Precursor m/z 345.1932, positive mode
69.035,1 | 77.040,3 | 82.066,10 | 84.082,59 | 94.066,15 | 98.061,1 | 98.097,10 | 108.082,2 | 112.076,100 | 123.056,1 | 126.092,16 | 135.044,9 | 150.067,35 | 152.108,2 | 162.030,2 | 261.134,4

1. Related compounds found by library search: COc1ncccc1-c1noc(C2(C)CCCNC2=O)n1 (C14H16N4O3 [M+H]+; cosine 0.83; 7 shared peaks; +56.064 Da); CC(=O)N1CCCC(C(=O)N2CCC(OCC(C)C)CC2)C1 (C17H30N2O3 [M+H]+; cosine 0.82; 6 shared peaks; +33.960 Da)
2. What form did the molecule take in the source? [M+H]+
3. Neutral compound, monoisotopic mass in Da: 344.1848
4. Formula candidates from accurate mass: C16H29N2O4P (-1.7 ppm), C18H24N4O3 (+3.1 ppm), C14H30ClFN2O4 (-5.5 ppm), C15H28N4O3S (-6.6 ppm); 41 CHNOPSFCl formulas within 10 ppm
5. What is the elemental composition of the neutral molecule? C18H24N4O3
6. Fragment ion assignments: 261.134 C13H17N4O2+, 150.067 C7H8N3O+, 126.092 C7H12NO+, 112.076 C6H10NO+, 98.097 C6H12N+, 94.066 C6H8N+, 84.082 C5H10N+, 82.066 C5H8N+
7. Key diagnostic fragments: 84.082 = tetrahydropyridinium (piperidine type)
8. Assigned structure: COc1ncccc1-c1noc(C2CCN(C(=O)C(C)(C)C)CC2)n1
9. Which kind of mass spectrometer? Bruker timsTOF Pro 2
10. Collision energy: 40 eV
11. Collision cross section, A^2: 179.9
